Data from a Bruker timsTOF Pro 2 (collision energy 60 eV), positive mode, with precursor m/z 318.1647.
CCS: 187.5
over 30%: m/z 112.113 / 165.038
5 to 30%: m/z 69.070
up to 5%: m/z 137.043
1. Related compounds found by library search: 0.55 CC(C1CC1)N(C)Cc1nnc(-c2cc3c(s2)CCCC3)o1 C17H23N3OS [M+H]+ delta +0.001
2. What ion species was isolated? [M+H]+
3. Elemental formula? C17H23N3OS
4. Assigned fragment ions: 137.043 C8H9S+, 112.113 C7H14N+, 69.070 C5H9+
5. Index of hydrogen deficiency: 8
6. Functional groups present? tertiary amine, thiophene
7. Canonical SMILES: CN(Cc1nnc(-c2cc3c(s2)CCCC3)o1)CC1CCC1
